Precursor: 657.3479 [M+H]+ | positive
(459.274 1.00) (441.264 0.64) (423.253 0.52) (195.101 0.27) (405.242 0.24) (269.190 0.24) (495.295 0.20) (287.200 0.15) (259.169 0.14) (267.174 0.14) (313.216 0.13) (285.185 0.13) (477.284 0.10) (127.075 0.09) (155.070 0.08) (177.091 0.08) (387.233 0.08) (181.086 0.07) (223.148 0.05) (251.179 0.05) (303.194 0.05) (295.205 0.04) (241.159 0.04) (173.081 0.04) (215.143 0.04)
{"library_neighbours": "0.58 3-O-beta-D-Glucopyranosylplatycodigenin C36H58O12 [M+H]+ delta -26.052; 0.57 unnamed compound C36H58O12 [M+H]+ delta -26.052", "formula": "C33H52O13", "fragments": "459.274 C27H39O6+; 441.264 C27H37O5+; 423.253 C27H35O4+; 269.190 C19H25O+; 195.101 C11H15O3+", "smiles": "CC(O)(C(=O)C1CC1(CO)COC1OC(CO)C(O)C(O)C1O)C1C(O)CC2C3CC=C4CC(O)CC(O)C4(C)C3C(O)CC21C", "instrument": "Orbitrap ID-X", "collision_energy": "NCE 20%"}
